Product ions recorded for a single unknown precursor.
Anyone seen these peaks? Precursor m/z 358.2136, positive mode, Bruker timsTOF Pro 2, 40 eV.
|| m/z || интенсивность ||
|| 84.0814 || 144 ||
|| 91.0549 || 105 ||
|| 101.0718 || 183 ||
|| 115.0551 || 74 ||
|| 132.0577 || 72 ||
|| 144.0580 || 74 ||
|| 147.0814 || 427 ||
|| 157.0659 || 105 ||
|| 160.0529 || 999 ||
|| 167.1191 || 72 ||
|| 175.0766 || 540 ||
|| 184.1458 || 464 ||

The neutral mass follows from [M+H]+ as 358.2136 - 1.0073 = 357.2063 Da.
Candidate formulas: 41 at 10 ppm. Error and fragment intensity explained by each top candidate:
C17H28FN3O4 -0.2 ppm, 78%
C13H27N9OS +1.1 ppm, 50%
C20H27N3O3 +3.0 ppm, 100%
C14H28N7O2P +5.9 ppm, 97%
C13H24FN9O2 +7.3 ppm, 97%
C20H27N3O3 accounts for the largest share of fragment intensity and is selected (+3.0 ppm, RDBE 9).
Given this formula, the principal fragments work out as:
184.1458 C9H18N3O+, loss of C11H10O2
175.0766 C11H11O2+, loss of C9H17N3O
160.0529 C8H6N3O+, loss of C12H22O2
147.0814 C10H11O+, loss of C10H17N3O2
101.0718 C4H9N2O+, loss of C16H19NO2
Substructures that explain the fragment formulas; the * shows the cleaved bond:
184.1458 *N1CCC(N2CCCNC2=O)CC1
175.0766 *C(=O)C1CC1c1ccccc1OC
147.0814 *C1CC1c1ccccc1OC
101.0718 *N1CCCNC1=O
It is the C20H27N3O3 compound drawn as COc1ccccc1C1CC1C(=O)N1CCC(N2CCCNC2=O)CC1.
Other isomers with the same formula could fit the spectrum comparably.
